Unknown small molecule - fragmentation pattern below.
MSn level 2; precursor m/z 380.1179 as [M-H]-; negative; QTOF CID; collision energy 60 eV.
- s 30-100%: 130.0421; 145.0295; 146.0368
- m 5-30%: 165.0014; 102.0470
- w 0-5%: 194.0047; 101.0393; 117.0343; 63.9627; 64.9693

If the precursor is [M-H]-, then M = 380.1179 + 1.0073 = 381.1252 Da.
Elemental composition C18H23NO6S (+1.5 ppm, RDBE 8), picked from 114 formulas within 10 ppm.
Going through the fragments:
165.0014 C8H5O2S-, loss of C10H17NO4
146.0368 C9H6O2-, loss of C9H16NO4S
145.0295 C9H5O2-, loss of C9H17NO4S
130.0421 C9H6O-, loss of C9H16NO5S
102.0470 C8H6-, loss of C10H16NO6S
The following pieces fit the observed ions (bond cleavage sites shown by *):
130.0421 *c1ccc2oc(*)c(C)c2c1
Annotation: COC1CCC(N(C)S(=O)(=O)c2ccc3oc(C(=O)O)c(C)c3c2)CC1, C18H23NO6S
